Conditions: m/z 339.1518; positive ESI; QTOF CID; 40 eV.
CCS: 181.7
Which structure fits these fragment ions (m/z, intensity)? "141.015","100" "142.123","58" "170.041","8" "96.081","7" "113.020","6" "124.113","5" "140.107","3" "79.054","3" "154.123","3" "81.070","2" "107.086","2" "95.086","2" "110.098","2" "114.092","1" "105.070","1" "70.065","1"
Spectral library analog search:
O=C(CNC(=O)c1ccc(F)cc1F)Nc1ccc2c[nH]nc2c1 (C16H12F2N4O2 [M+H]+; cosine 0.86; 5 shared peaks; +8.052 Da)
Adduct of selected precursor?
[M+H]+
What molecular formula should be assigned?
C17H20F2N2O3
Molecular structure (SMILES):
C1CCC2COCCC2N1C(=O)CNC(=O)c1cc(F)cc(F)c1
